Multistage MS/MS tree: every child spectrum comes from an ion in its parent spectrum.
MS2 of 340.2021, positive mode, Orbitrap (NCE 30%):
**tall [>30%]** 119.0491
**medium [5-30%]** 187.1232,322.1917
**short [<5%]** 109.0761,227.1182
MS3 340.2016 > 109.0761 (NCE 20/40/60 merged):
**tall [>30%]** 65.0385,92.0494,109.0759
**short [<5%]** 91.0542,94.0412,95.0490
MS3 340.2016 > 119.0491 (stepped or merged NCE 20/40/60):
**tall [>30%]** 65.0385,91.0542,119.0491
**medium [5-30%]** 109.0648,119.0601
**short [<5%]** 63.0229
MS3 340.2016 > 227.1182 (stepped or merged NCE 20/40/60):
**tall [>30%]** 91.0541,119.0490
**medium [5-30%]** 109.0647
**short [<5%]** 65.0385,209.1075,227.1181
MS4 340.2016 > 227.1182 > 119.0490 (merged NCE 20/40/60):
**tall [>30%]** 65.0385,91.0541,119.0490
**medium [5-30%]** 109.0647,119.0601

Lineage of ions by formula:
C20H26N3O2+ -(C14H17NO2)-> C6H9N2+
C20H26N3O2+ -(C12H19N3O)-> C8H7O+
C20H26N3O2+ -(C6H11NO)-> C14H15N2O+ -(C6H8N2)-> C8H7O+
{"adduct": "[M+H]+", "formula": "C20H25N3O2", "smiles": "Cc1ccc(C(=O)NCCCCCC(=O)Nc2ccccc2N)cc1"}
